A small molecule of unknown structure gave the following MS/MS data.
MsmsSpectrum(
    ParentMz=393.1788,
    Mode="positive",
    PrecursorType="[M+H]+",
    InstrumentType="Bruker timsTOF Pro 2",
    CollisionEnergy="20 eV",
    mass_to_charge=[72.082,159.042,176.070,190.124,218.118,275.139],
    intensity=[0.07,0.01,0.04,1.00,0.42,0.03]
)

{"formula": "C21H23F3N2O2", "groups": "amide; benzene ring; trifluoromethyl", "smiles": "FC(F)(F)c1cccc(CNC(=O)C(NC(=O)Cc2ccccc2)C(C)C)c1"}
